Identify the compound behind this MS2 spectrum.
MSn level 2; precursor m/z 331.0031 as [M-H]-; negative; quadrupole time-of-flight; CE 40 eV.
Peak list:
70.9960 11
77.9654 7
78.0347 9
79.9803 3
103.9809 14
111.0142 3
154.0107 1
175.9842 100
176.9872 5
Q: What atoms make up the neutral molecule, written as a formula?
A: C12H10F2N2O3S2
Q: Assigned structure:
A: Cc1cc(S(N)(=O)=O)sc1C(=O)Nc1ccc(F)c(F)c1
